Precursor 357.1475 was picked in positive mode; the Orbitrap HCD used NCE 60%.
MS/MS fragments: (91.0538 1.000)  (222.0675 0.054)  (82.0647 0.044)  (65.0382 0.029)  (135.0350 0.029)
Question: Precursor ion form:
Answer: [M+H]+
Question: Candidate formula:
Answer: C16H24N2O5S
Question: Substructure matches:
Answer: carboxylic acid; methoxy; sulfonamide; benzene ring; piperidine
Question: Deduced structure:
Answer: COCCN(Cc1ccccc1)S(=O)(=O)N1CCC(C(=O)O)CC1
